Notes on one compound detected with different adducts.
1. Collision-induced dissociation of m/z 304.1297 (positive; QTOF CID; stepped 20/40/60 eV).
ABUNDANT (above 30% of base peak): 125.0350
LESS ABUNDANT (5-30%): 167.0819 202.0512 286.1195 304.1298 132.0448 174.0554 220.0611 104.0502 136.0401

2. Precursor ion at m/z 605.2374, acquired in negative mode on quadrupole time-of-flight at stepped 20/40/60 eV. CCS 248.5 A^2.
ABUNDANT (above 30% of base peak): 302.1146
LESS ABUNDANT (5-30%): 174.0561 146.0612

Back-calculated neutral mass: 303.1224 from 304.1297 as [M+H]+, 303.1223 from 605.2374 as [2M-H]-.
Candidate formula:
C15H17N3O4
Which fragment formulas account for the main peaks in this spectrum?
from the [2M-H]- precursor, 302.1146 C15H16N3O4-, 174.0561 C10H8NO2-, 146.0612 C9H8NO-
Structure, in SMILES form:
CC(C)c1noc(CCC(=O)Nc2cccc(C(=O)O)c2)n1
